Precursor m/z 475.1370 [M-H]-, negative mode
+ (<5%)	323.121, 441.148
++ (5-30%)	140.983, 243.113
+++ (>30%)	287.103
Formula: C23H28N2O5S2
Class: Organic acids and derivatives > Carboxylic acids and derivatives > Amino acids, peptides, and analogues
Smiles: c1ccccc1CCC(NC1CSC(c2cccs2)CN(CC(=O)O)C1=O)C(=O)OCC
Name: Temocapril
Instrument: Orbitrap ID-X
Collision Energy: NCE 15
